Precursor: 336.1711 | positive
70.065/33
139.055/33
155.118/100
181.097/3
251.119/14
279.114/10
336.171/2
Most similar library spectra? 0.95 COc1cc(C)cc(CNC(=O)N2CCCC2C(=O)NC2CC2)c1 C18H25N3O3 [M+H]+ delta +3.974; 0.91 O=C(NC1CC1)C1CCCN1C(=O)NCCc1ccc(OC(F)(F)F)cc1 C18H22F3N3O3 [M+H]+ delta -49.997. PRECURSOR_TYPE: [M+H]+. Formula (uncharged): C17H22FN3O3. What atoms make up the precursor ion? C17H23FN3O3+. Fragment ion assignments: 155.118 C8H15N2O+, 139.055 C8H8FO+, 70.065 C4H8N+. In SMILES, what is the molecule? COc1ccc(CNC(=O)N2CCCC2C(=O)NC2CC2)cc1F. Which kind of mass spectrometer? Orbitrap ID-X. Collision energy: NCE 15.
